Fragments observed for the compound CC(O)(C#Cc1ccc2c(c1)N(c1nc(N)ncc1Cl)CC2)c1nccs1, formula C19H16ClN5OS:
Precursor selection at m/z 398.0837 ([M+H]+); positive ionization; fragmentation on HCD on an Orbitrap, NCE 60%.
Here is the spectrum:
86.006(1.00) <C3H4NS+>;130.017(0.24) <C4H5ClN3+>;184.076(0.19) <C12H10NO+>;185.084(0.24);251.065(0.59) <C15H11N2S+>;252.072(0.25);263.094(0.59);271.074(0.23);277.110(0.24) <C16H13N4O+>;313.087(0.89) <C16H14ClN4O+>;330.082(0.19)
